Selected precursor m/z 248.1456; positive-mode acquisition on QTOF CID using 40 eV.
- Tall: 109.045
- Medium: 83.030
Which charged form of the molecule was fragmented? [M+H-H2O]+. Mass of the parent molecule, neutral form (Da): 265.1478. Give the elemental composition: C15H20FNO2. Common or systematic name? N-[(4-fluorophenyl)methyl]-2-(1-hydroxycyclohexyl)acetamide. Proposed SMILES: O=C(CC1(O)CCCCC1)NCc1ccc(F)cc1.
